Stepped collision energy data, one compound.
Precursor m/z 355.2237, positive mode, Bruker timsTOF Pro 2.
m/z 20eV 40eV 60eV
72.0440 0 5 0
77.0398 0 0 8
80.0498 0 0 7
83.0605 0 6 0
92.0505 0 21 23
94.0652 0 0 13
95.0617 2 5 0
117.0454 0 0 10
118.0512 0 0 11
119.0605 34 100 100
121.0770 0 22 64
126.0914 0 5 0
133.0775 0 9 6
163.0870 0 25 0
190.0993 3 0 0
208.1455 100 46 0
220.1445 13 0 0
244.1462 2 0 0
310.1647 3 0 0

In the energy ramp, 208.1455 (C11H18N3O+) starts as the base peak and 119.0605 (C7H7N2+) ends as it.
Adduct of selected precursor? [M+H]+. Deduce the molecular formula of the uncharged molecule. C19H26N6O. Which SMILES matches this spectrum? CCN1C(=O)CCC(CNCc2cc(C#N)n(C)c2)C1c1cnn(C)c1.
